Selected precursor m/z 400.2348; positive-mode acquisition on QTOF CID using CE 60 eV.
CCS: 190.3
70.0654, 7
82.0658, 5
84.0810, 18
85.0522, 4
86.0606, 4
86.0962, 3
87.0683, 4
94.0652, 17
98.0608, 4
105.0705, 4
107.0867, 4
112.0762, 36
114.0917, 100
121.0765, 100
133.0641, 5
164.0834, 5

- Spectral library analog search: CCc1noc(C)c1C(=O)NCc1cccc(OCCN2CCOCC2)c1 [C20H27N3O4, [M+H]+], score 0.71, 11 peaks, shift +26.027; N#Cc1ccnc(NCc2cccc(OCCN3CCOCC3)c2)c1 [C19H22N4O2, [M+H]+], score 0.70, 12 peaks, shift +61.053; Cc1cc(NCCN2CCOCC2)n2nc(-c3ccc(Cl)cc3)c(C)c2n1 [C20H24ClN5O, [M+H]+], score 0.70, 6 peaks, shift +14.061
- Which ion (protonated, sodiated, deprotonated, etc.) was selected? [M+H]+
- Formulas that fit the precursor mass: C21H29N5O3 (+1.2 ppm), C15H35Cl2N7O (-1.2 ppm), C16H38ClN5S2 (+4.5 ppm), C16H35F2N5S2 (-6.7 ppm); 51 CHNOPSFCl formulas within 10 ppm
- Molecular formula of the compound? C21H29N5O3
- SMILES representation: O=C(NCc1cccc(OCCN2CCOCC2)c1)NC1CCc2[nH]ncc2C1
- Which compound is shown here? 1-({3-[2-(morpholin-4-yl)ethoxy]phenyl}methyl)-3-(4,5,6,7-tetrahydro-1H-indazol-5-yl)urea
